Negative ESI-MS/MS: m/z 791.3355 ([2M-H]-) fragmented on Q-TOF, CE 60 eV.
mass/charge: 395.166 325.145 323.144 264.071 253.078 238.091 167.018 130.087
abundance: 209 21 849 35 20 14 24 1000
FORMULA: C19H28N2O5S
SMILES: N(CCC(=O)O)(C(=O)CCc1ccc(S(=O)(=O)N2CCCC2)cc1)C(C)C
